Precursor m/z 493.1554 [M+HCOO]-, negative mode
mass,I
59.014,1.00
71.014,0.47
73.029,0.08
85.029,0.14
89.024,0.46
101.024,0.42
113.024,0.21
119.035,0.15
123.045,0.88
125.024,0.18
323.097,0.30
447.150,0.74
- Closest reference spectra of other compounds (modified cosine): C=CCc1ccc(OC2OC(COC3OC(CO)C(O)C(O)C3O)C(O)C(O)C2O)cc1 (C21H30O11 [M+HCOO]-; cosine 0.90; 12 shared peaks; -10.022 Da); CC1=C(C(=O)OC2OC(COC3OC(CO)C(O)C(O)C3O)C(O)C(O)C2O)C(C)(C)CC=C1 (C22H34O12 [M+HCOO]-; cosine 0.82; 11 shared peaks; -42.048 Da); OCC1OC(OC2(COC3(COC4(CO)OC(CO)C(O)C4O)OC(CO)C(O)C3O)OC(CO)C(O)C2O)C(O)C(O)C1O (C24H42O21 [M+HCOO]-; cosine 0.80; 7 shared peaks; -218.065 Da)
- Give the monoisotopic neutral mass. 448.1581
- Which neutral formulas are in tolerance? C16H26ClFN8O2S (0.0 ppm), C19H28O12 (-2.0 ppm), C17H27F3O10 (+3.5 ppm); 124 CHNOPSFCl formulas within 5 ppm
- Anyone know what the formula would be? C19H28O12
- Which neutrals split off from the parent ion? CH2O2 (formic acid from the adduct) to 447.150
- Which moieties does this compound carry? phenol, alcohol, glycoside, benzene ring
- 2D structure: Cc1cc(O)cc(OC2OC(COC3OC(CO)C(O)C(O)C3O)C(O)C(O)C2O)c1
- Annotated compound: Orcinol gentiobioside
- MS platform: Orbitrap ID-X, MSn scans merged into one pseudo-MS2
- Which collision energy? NCE 15/20/40/60 merged
